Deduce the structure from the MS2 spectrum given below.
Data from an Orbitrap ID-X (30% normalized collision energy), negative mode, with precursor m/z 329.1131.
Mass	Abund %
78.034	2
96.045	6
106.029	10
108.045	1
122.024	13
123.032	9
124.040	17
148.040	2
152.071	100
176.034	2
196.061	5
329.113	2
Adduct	[M-H]-
Formula	C17H18N2O5
Smiles	CCOc1cn(C)c(C(=O)NCc2ccc3c(c2)OCO3)cc1=O
